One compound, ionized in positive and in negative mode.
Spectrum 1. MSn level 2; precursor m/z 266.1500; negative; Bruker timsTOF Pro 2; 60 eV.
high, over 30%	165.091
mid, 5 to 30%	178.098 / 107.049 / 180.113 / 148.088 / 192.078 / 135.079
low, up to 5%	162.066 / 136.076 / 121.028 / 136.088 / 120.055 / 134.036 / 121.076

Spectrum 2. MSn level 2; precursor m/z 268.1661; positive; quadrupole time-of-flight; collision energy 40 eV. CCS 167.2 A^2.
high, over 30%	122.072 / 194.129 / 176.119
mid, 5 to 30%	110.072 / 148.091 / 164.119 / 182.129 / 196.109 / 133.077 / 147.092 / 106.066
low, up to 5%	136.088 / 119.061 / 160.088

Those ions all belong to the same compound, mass 267.1573 from 266.1500 as [M-H]-; 267.1588 from 268.1661 as [M+H]+.
Best-fit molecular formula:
C13H21N3O3
Note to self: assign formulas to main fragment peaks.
from the [M+H]+ precursor, 194.129 C10H16N3O+; 176.119 C10H14N3+; 164.119 C9H14N3+; 122.072 C6H8N3+; 110.072 C5H8N3+
Compound:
2-ethoxy-N-[1-methyl-3-(oxan-3-yl)-1H-pyrazol-5-yl]acetamide
Candidate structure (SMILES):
CCOCC(=O)Nc1cc(C2CCCOC2)nn1C
